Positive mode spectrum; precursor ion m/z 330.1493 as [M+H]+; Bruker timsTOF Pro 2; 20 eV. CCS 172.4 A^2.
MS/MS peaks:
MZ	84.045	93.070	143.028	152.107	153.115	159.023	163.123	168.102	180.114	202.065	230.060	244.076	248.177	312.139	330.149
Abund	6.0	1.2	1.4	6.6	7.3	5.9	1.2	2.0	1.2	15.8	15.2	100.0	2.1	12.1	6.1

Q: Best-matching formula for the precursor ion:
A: C14H24N3O4S+
Q: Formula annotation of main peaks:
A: 312.139 C14H22N3O3S+; 244.076 C9H14N3O3S+; 230.060 C8H12N3O3S+; 202.065 C7H12N3O2S+; 153.115 C9H15NO+; 152.107 C9H14NO+; 84.045 C4H6NO+
Q: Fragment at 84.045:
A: C4H6NO+
Q: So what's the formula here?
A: C14H23N3O4S
Q: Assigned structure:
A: N1(S(=O)(=O)c2ccnn2CC)CCOCC1C1CCCC1O
